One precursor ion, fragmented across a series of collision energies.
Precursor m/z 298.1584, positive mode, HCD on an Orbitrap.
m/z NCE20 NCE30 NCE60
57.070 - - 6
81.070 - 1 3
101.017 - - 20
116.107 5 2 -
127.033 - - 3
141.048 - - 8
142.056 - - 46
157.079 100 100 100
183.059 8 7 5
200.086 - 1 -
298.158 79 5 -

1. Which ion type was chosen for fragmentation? [M+H]+
2. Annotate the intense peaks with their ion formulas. 157.079 C7H13N2S+; 142.056 C6H10N2S+; 101.017 C3H5N2S+
3. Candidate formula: C14H23N3O2S
4. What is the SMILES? CC(C)(C)c1cnc(NC(=O)NC2CC(O)C2(C)C)s1
5. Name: 1-(5-tert-butyl-1,3-thiazol-2-yl)-3-(3-hydroxy-2,2-dimethylcyclobutyl)urea
